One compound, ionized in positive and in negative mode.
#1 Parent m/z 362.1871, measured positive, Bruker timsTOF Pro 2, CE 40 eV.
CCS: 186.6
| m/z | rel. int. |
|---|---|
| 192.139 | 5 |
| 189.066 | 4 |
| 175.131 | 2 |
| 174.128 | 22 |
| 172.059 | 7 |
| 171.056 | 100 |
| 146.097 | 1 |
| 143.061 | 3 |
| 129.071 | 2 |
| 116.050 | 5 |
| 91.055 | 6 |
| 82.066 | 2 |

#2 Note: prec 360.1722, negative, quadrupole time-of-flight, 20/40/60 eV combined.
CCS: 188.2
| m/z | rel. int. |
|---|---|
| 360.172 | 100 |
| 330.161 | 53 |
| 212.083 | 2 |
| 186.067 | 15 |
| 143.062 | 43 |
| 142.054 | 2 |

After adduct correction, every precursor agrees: 361.1798 from 362.1871 as [M+H]+; 361.1795 from 360.1722 as [M-H]-.
Formula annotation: C22H23N3O2
Peak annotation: from the [M+H]+ precursor, 192.139 C12H18NO+; 189.066 C10H9N2O2+; 174.128 C12H16N+; 171.056 C10H7N2O+; 91.055 C7H7+
2D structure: O=C(c1c[nH]c(-c2ccccc2)n1)N1CCCC(CO)(c2ccccc2)C1
Best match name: [3-phenyl-1-(2-phenyl-1H-imidazole-4-carbonyl)piperidin-3-yl]methanol
